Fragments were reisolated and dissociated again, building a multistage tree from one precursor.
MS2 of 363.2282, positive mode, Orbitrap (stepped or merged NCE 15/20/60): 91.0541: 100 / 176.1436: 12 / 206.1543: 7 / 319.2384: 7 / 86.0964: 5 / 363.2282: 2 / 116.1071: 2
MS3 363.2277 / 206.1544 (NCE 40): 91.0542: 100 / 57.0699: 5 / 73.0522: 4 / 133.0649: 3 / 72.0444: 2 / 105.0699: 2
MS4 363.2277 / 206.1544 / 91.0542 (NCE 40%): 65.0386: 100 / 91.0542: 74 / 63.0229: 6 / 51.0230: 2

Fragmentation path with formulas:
C20H31N2O4+, minus C7H11NO3 gives C13H20NO+, minus C6H13NO gives C7H7+
1. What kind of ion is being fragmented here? [M+H]+
2. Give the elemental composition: C20H30N2O4
3. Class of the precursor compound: Amino acids, peptides, and analogues
4. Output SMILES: CCC(C)C(NC(=O)OCc1ccccc1)C(=O)NC(C=O)CC(C)C
5. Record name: Z-Ile-Leu-aldehyde
